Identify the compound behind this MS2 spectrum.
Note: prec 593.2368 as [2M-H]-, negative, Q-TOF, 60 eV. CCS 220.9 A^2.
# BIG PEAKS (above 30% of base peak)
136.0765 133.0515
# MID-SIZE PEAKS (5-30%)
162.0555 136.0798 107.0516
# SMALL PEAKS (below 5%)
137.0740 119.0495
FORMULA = C15H15N5O2
SMILES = O=C(NCCc1cccc(O)c1)Nc1nc2ccccn2n1
